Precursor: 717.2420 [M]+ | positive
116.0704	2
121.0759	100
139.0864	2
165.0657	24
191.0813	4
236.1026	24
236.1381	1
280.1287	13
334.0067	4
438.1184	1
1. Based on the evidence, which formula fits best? C35H35F2N8O5S+
2. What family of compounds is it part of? Organic acids and derivatives > Carboxylic acids and derivatives > Amino acids, peptides, and analogues
3. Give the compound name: Isavuconazonium
4. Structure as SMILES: CNCC(=O)OCc1cccnc1N(C)C(=O)OC(C)[n+]1cnn(CC(O)(c2cc(F)ccc2F)C(C)c2nc(-c3ccc(C#N)cc3)cs2)c1
5. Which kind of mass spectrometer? Orbitrap ID-X
6. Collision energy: NCE 15
